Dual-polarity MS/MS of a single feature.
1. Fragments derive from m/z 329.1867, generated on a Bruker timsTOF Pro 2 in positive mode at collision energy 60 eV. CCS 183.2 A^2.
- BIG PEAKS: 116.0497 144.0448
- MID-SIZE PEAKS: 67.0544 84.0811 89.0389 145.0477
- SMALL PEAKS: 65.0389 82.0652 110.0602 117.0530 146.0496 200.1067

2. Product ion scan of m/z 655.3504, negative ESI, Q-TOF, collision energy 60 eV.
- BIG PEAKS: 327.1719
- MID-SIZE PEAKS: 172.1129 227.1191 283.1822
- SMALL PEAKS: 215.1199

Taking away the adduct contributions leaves 328.1794 from 329.1867 as [M+H]+, 328.1788 from 655.3504 as [2M-H]-.
1. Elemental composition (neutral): C19H24N2O3
2. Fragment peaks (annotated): from the [M+H]+ precursor, 144.0448 C9H6NO+, 116.0497 C8H6N+, 110.0602 C6H8NO+, 84.0811 C5H10N+, 67.0544 C5H7+
3. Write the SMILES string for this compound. CC(C)Cn1cc(C(=O)N2CCC(C(=O)O)CC2)c2ccccc21
